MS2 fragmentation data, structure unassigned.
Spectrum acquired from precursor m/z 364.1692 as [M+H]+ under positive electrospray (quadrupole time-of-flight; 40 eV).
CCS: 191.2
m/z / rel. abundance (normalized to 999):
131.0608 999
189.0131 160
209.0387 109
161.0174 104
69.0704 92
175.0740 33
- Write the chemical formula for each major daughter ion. 189.0131 C9H5N2OS+; 161.0174 C8H5N2S+; 131.0608 C8H7N2+
- The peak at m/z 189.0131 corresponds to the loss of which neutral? C9H21NO2
- What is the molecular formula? C18H25N3O3S
- RDB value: 8
- Elucidated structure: S(C)(=O)(=O)N(CC(=O)NC1CCCCCCC1)c1cccc(C#N)c1
